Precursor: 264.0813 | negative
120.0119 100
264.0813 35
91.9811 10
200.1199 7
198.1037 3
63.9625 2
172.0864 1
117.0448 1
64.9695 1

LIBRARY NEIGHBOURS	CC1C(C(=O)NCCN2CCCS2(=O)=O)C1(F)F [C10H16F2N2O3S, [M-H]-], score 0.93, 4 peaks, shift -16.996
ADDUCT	[M-H]-
FORMULA	C12H15N3O2S
PRECURSOR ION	C12H14N3O2S-
FRAGMENTS	200.1199 C12H14N3-; 120.0119 C3H6NO2S-; 91.9811 CH2NO2S-
SMILES	N#Cc1ccc(NCCN2CCCS2(=O)=O)cc1
INSTRUMENT	Bruker timsTOF Pro 2
COLLISION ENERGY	20 eV
CCS	158.6
